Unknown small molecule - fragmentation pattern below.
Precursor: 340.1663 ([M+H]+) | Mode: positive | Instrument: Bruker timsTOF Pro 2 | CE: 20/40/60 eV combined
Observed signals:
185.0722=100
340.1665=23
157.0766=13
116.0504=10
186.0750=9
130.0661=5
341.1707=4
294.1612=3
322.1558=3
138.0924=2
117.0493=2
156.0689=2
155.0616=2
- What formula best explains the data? C19H21N3O3
- Assigned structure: Cc1ccn(-c2ccc(C(=O)N3CC4CCC3C(C(=O)O)C4)cc2)n1
